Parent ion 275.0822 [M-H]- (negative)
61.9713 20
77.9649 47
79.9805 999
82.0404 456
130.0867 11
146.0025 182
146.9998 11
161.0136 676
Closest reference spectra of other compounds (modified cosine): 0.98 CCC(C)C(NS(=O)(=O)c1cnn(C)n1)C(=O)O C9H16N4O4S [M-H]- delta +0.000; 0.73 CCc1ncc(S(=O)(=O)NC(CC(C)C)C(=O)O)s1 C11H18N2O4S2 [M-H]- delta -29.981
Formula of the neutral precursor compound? C9H16N4O4S
Main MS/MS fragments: 161.0136 C3H5N4O2S-, 82.0404 C3H4N3-, 79.9805 H2NO2S-
Structure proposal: CC(C)CC(NS(=O)(=O)c1cnn(C)n1)C(=O)O
Instrument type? Bruker timsTOF Pro 2
Which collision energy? 40 eV
CCS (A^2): 169.3
